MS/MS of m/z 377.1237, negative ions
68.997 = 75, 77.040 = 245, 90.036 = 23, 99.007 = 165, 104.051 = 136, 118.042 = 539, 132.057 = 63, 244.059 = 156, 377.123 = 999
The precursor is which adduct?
[M-H]-
Possible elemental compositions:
C18H17F3N4O2 (+1.6 ppm), C11H28FN4O3PS2 (-3.9 ppm), C14H24FN4O3PS (+5.0 ppm), C15H23F5O3S (+5.7 ppm); 127 CHNOPSFCl formulas within 10 ppm
Assigned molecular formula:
C18H17F3N4O2
Fragment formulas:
118.042 C6H4N3-; 99.007 C2H2F3O-; 77.040 C3H6FO-
Which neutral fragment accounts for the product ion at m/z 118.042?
C12H12F3NO2
Compound:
2-(1H-1,2,3-benzotriazol-1-yl)-N-({4-[(2,2,2-trifluoroethoxy)methyl]phenyl}methyl)acetamide
Annotated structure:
c1cc(CNC(=O)Cn2nnc3ccccc32)ccc1COCC(F)(F)F
MS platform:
Bruker timsTOF Pro 2
CE:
20/40/60 eV combined
Collision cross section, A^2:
190.7
